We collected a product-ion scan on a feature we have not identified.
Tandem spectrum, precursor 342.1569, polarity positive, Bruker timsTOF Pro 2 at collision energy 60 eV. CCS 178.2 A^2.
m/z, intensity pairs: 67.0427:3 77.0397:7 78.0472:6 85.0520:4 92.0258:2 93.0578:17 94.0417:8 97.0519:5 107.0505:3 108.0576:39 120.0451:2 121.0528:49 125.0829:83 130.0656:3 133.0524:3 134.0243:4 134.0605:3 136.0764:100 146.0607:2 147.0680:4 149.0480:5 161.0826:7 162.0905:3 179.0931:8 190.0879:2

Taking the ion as [M+H]+, the neutral mass is 342.1569 - 1.0073 = 341.1496 Da.
Of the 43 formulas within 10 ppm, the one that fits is C17H19N5O3 (+2.4 ppm, RDBE 11).
So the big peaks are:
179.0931 C8H11N4O+, loss of C9H9NO2
136.0764 C8H10NO+, loss of C9H10N4O2
125.0829 C5H9N4+, loss of C12H11NO3
121.0528 C5H5N4+, loss of C12H15NO3
108.0576 C5H6N3+, loss of C12H14N2O3
94.0417 C4H4N3+, loss of C13H16N2O3
93.0578 C6H7N+, loss of C11H13N4O3
Annotated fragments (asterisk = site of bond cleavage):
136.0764 *CN(*)c1ccc(OC)cc1
125.0829 *Nc1nncn1C1CC1
121.0528 *Nc1nncn1C1CC1
108.0576 *c1nncn1C1CC1
The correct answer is N-(4-cyclopropyl-4H-1,2,4-triazol-3-yl)-1-(4-methoxyphenyl)-5-oxopyrrolidine-3-carboxamide, C17H19N5O3, SMILES COc1ccc(N2CC(C(=O)Nc3nncn3C3CC3)CC2=O)cc1.
